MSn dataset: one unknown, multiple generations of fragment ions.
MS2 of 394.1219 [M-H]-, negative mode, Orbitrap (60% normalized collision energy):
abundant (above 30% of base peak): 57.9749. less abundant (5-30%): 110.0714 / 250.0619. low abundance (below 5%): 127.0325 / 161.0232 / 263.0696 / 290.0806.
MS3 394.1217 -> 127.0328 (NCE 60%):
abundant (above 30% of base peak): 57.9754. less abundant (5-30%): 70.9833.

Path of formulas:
C21H20N3O3S- -(C16H13NO3)-> C5H7N2S-
- Neutral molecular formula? C21H21N3O3S
- Any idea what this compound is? 3-{3-[(aminocarbothioyl)hydrazono]-1-phenylpentyl}-4-hydroxy-2H-chromen-2-one
- Candidate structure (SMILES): CCC(CC(c1ccccc1)c1c(O)c2ccccc2oc1=O)=NNC(N)=S
